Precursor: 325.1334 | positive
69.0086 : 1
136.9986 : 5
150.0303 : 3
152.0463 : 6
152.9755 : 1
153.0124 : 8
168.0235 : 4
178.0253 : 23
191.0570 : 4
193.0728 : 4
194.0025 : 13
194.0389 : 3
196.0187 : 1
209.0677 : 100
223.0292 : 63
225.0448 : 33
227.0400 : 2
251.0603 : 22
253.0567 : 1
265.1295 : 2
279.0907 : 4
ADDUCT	[M+H]+
FORMULA	C14H20N4O3S
FRAGMENTS	279.0907 C12H15N4O2S+, 251.0603 C10H11N4O2S+, 225.0448 C8H9N4O2S+, 223.0292 C8H7N4O2S+, 193.0728 C8H9N4O2+, 191.0570 C8H7N4O2+
GROUPS	alcohol, thioether, pyrimidine
SMILES	Cc1nc(SCCO)c2c(=O)n(C)c(=O)n(CC(C)C)c2n1
INSTRUMENT	Bruker timsTOF Pro 2
COLLISION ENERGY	40 eV
CCS	173.7
